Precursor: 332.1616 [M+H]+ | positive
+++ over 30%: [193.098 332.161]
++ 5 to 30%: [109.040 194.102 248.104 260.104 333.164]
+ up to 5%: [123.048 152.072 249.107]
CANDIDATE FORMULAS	C14H28ClF2NOS (-1.5 ppm), C17H21N3O4 (+3.4 ppm), C12H27F2N3OS2 (-6.2 ppm); 44 CHNOPSFCl formulas within 10 ppm
FORMULA	C17H21N3O4
SMILES	COc1ccc(O)c(NC(=O)c2cnn(C3CCOCC3)c2C)c1
INSTRUMENT	Bruker timsTOF Pro 2
COLLISION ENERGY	20 eV
CCS	184.8
